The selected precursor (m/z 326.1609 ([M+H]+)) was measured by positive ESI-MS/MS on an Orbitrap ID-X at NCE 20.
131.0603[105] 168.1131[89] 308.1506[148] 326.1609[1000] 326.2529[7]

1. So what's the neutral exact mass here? 325.1539
2. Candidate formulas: C17H19N5O2 (-0.8 ppm), C14H23ClF3N3 (+1.1 ppm), C9H23N7O4S (+1.2 ppm), C14H28FNO2S2 (-2.8 ppm), C14H25F2NO3S (+4.0 ppm); 15 CHNOPSFCl formulas within 5 ppm
3. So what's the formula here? C17H19N5O2
4. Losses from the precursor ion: H2O (water) to 308.1506
5. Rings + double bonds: 11
6. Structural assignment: O=C(Cc1ccc2cn[nH]c2c1)Nc1cc(C2CCOCC2)[nH]n1
7. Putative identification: 2-(1H-indazol-6-yl)-N-[5-(oxan-4-yl)-1H-pyrazol-3-yl]acetamide
